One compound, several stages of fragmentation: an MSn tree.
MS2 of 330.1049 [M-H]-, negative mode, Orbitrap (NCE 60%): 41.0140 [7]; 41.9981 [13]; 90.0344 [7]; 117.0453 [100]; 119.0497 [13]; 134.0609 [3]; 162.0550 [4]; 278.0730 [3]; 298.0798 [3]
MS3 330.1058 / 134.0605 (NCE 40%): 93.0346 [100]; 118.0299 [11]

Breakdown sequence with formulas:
C17H14F2N3O2-, minus C9H6F2N2O gives C8H8NO-
Q: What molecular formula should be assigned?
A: C17H15F2N3O2
Q: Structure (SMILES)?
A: CC(NC(=O)c1ccc2cncn2c1)c1cccc(OC(F)F)c1
